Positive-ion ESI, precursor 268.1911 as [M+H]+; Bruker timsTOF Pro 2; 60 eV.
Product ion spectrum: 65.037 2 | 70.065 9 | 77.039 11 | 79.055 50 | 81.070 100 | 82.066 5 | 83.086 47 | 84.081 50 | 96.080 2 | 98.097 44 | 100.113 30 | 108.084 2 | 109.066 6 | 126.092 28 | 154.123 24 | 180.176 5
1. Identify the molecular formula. C15H25NO3
2. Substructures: ester; amide; methoxy; piperidine
3. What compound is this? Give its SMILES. N1(C(=O)C2CCCC(C(=O)OC)C2)CCCC(C)C1
